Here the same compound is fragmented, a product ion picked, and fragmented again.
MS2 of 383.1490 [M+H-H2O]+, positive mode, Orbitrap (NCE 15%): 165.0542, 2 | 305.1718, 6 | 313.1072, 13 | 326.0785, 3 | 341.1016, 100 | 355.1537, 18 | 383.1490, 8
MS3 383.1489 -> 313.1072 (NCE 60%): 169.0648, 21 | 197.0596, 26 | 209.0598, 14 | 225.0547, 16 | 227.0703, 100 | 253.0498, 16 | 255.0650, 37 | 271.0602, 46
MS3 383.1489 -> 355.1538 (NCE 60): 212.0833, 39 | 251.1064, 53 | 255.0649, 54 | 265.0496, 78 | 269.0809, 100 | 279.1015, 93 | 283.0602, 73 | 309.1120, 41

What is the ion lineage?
C22H23O6+ -(C4H6O)-> C18H17O5+
C22H23O6+ -(CO)-> C21H23O5+
Predicted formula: C22H24O7. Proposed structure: COC1=C(OC)C(=O)C23C(=C1)CC(C)C2(C)C(O)c1cc2c(c(OC)c13)OCO2. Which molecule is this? Heteroclitin G.
